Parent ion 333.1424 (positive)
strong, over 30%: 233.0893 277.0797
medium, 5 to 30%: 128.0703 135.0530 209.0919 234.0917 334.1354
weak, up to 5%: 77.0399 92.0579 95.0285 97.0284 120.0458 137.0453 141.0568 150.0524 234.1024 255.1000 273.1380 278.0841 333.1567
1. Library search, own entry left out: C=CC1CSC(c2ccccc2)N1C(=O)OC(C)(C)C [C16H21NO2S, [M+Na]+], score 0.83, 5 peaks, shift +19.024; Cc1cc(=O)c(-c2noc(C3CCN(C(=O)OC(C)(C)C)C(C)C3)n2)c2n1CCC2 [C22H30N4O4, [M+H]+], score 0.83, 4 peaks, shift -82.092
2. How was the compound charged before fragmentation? [M+Na]+
3. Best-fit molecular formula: C15H22N2O5
4. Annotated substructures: ester, amide
5. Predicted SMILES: Cc1cc(CNC(=O)C2(C(=O)OC(C)(C)C)CCCO2)no1
6. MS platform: Bruker timsTOF Pro 2
7. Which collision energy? stepped 20/40/60 eV
8. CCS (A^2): 251.5
